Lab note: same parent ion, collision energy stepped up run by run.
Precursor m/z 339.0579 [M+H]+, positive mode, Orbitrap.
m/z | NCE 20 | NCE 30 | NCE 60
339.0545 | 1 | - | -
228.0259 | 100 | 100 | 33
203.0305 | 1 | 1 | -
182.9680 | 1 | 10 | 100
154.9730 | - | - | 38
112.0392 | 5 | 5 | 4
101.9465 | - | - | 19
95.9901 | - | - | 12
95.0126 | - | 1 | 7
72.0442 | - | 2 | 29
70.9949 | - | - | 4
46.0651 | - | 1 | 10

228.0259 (C8H10N3OS2+) is most intense at low collision energy but is overtaken by 182.9680 (C6H3N2OS2+) at high collision energy.
Note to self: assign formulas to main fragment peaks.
228.0259 C8H10N3OS2+; 182.9680 C6H3N2OS2+; 154.9730 C5H3N2S2+; 95.9901 C4H2NS+; 72.0442 C3H6NO+; 46.0651 C2H8N+
From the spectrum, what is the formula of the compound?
C13H14N4O3S2
Give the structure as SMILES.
Cc1nc(NC(=S)NC(=O)c2ccco2)sc1C(=O)N(C)C
Name:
2-{[(2-furoylamino)carbothioyl]amino}-N,N,4-trimethyl-1,3-thiazole-5-carboxamide
